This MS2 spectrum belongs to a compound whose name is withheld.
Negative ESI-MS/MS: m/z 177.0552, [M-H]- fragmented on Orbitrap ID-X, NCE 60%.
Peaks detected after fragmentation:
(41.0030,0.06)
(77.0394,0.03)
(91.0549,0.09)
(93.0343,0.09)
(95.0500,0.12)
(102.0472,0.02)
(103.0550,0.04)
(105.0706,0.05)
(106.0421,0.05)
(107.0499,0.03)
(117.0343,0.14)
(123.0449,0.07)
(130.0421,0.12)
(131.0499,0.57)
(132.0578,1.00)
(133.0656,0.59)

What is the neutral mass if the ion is [M-H]-? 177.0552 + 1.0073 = 178.0625 Da.
Candidates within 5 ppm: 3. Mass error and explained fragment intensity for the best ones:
C8H12F2S -1.7 ppm, 6%
C5H11ClN4O +1.9 ppm, 4%
C10H10O3 -2.9 ppm, 100%
Peak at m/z 132.0578: consistent with C9H8O- from C10H10O3, impossible for C8H12F2S.
best_formula=C10H10O3 ppm_error=-2.9 rdbe=6
MS2 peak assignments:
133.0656 C9H9O-, loss of carbon dioxide (CO2)
132.0578 C9H8O-, loss of CHO2
131.0499 C9H7O-, loss of formic acid (or H2O + CO) (CH2O2)
130.0421 C9H6O-, loss of CH3O2
117.0343 C8H5O-, loss of C2H4O2
The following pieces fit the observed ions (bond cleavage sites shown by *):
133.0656 *c1cc(O)ccc1C(*)CC
132.0578 *c1cc(O)ccc1C(*)CC
131.0499 *c1cc(O)ccc1C(*)CC
Biosynthetic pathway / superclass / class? Polyketides; Cyclic polyketides
Isolated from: Curvularia lunata
Hit: 3-ethyl-6-hydroxyphthalide, C10H10O3, CCC1OC(=O)c2cc(O)ccc21
